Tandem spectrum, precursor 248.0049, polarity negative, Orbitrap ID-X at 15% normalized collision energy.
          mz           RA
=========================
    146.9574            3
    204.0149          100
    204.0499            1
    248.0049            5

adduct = [M-H]-
neutral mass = 249.0129
candidate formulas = C9H10ClFNO2P (0.0 ppm), C7H6F2N3O3P (+2.8 ppm), C8H11NO4S2 (-3.1 ppm), C6H5F2N5O2S (-4.1 ppm); 15 CHNOPSFCl formulas within 5 ppm
formula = C8H11NO4S2
precursor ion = C8H10NO4S2-
fragments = 204.0149 C7H10NO2S2-; 146.9574 C4H3O2S2-
groups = carboxylic acid; sulfonamide; thiophene
smiles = CCN(C)S(=O)(=O)c1csc(C(=O)O)c1
